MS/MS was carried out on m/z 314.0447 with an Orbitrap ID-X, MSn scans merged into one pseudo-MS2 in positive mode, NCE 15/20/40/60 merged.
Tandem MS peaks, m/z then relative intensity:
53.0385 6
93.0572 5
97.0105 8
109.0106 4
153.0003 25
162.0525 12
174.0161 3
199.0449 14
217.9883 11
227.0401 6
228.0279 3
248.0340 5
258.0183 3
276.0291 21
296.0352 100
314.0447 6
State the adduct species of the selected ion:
[M+H]+
What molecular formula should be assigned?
C14H10F3NO2S
Characteristic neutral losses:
H2O (water) to 296.0352
Best-matching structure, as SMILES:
c1cc(Sc2ccccc2C(=O)O)c(N)cc1C(F)(F)F
